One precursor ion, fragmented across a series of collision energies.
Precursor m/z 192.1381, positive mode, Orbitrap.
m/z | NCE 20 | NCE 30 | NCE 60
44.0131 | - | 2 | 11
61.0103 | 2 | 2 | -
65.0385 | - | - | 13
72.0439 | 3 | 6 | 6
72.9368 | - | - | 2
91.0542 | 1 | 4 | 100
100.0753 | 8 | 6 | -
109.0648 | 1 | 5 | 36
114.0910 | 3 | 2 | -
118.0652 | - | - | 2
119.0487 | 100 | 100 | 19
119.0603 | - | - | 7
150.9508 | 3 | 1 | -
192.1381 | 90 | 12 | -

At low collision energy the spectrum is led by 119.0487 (C8H7O+); at high energy, 91.0542 (C7H7+) takes over.
Question: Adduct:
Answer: [M+H]+
Question: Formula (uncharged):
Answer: C12H17NO
Question: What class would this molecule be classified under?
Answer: Toluenes
Question: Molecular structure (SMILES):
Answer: CCN(CC)C(=O)c1cccc(C)c1
Question: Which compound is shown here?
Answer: Diethyltoluamide
